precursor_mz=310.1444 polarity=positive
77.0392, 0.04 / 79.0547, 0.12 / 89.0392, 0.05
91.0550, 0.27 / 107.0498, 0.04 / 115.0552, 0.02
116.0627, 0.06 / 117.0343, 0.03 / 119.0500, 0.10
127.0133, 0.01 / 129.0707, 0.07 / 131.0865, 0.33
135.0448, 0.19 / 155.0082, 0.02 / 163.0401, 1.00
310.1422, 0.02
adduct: [M+H]+
formula: C19H19NO3
precursor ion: C19H20NO3+
diagnostic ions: 91.0550 = benzyl/tropylium, 77.0392 = phenyl
smiles: C1c2ccccc2CN(C(=O)c2cccc(CC(=O)O)c2)C1C
name: 2-[3-(3-methyl-1,2,3,4-tetrahydroisoquinoline-2-carbonyl)phenyl]acetic acid
instrument: Bruker timsTOF Pro 2
collision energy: 40 eV
ccs: 174.3
